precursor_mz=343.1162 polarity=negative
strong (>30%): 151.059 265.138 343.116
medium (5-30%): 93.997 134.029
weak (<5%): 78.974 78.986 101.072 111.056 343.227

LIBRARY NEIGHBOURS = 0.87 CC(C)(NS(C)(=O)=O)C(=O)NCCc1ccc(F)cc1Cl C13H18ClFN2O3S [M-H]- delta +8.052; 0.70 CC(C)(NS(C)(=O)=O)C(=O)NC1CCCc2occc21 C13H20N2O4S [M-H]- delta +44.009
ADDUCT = [M-H]-
FORMULA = C15H24N2O3S2
SMILES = CC(C)(NS(C)(=O)=O)C(=O)NCc1cc2c(s1)CCCCC2
NAME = N-({4H,5H,6H,7H,8H-cyclohepta[b]thiophen-2-yl}methyl)-2-methanesulfonamido-2-methylpropanamide
INSTRUMENT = Bruker timsTOF Pro 2
COLLISION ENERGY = 20/40/60 eV combined
CCS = 188.3
